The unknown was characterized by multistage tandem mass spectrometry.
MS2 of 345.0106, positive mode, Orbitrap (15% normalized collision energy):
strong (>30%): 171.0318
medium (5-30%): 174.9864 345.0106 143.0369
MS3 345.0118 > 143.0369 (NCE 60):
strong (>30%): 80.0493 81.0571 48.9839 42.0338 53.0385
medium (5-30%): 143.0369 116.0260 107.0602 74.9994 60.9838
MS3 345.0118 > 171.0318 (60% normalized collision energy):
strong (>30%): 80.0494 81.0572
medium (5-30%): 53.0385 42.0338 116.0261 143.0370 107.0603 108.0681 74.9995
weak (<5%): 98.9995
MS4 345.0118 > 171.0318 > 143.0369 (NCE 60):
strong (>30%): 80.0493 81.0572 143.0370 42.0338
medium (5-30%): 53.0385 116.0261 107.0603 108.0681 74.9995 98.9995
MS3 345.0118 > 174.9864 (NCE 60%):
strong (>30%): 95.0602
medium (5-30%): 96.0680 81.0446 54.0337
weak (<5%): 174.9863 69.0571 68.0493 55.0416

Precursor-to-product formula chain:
C12H15BrClN4O+ -(C6H7BrN2O)-> C6H8ClN2+
C12H15BrClN4O+ -(C5H7BrN2)-> C7H8ClN2O+ -(CO)-> C6H8ClN2+
C12H15BrClN4O+ -(C7H7ClN2O)-> C5H8BrN2+
Which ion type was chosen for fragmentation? [M+H]+
What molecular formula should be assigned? C12H14BrClN4O
SMILES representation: Cc1nn(CC(=O)n2nc(C)c(Br)c2C)c(C)c1Cl
